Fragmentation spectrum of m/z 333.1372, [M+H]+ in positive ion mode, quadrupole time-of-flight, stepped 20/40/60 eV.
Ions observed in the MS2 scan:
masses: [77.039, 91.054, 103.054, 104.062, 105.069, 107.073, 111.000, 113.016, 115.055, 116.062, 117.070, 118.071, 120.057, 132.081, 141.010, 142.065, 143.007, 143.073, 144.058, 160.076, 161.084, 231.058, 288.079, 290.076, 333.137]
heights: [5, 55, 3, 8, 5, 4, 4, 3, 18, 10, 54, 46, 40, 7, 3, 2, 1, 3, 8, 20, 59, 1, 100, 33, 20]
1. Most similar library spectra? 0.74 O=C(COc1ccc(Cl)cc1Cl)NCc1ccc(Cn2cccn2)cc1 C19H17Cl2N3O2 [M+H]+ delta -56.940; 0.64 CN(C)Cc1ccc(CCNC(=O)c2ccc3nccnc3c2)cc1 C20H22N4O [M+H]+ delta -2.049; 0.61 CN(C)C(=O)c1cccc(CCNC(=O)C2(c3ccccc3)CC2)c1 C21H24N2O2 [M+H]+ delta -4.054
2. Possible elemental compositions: C18H21ClN2O2 (+2.3 ppm), C11H23F2N2O5P (-4.0 ppm), C10H25ClN4O4S (+4.3 ppm); 68 CHNOPSFCl formulas within 10 ppm
3. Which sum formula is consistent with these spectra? C18H21ClN2O2
4. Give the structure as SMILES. CN(C)Cc1ccc(CNC(=O)COc2ccccc2Cl)cc1
